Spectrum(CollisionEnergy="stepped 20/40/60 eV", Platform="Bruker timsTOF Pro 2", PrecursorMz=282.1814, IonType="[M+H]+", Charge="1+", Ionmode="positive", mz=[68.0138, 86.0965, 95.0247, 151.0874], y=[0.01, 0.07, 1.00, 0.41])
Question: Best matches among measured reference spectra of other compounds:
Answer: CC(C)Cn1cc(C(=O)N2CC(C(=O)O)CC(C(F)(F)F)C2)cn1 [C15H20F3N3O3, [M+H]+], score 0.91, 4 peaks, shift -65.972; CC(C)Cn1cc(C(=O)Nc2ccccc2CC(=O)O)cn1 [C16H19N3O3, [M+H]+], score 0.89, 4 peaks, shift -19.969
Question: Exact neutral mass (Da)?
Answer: 281.1739
Question: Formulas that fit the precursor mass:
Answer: C14H23N3O3 (+0.6 ppm), C14H26ClF2N (+6.9 ppm), C14H23F4N (-9.0 ppm); 11 CHNOPSFCl formulas within 10 ppm
Question: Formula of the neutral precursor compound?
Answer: C14H23N3O3
Question: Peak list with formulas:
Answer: 151.0874 C8H11N2O+, 95.0247 C4H3N2O+, 86.0965 C5H12N+
Question: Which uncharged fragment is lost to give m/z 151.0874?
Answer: C6H13NO2
Question: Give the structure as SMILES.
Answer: C(CC)C(C)(NC(=O)c1cnn(C(C)(C)C)c1)C(=O)O
